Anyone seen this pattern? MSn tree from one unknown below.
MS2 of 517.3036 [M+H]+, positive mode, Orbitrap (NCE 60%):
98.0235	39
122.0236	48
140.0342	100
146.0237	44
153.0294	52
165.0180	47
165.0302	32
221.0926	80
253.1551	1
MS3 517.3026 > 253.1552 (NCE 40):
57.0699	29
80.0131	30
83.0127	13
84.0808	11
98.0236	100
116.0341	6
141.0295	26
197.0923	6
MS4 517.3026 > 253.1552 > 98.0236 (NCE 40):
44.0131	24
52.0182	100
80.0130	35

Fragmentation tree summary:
C27H41N4O6+ -(C14H20N2O3)-> C13H21N2O3+ -(C9H17NO)-> C4H4NO2+
Identify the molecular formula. C27H40N4O6
Structural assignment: CCCCN1C(=O)C(=CC=CC2C(=O)N(CCCC)C(=O)N(CCCC)C2=O)C(=O)N(CCCC)C1=O
Compound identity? DiBAC4(3)
